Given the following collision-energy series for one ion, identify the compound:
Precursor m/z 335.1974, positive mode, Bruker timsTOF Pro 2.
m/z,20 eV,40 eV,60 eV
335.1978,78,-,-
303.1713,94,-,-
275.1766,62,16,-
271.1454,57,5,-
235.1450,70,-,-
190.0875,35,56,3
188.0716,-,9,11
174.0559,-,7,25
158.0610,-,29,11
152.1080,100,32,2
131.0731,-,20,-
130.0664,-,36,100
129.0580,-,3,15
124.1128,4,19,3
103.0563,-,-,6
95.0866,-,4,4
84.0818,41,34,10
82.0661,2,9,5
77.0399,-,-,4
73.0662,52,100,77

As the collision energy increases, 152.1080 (C9H14NO+) gives way to 130.0664 (C9H8N+) as the dominant ion.
{"adduct": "[M+H]+", "fragments": "303.1713 C17H23N2O3+; 275.1766 C16H23N2O2+; 271.1454 C16H19N2O2+; 235.1450 C13H19N2O2+; 190.0875 C11H12NO2+; 188.0716 C11H10NO2+; 174.0559 C10H8NO2+; 158.0610 C10H8NO+", "formula": "C18H26N2O4", "smiles": "COC(=O)c1cccc(NC2CCN(C(=O)C(C)(C)OC)CC2)c1"}
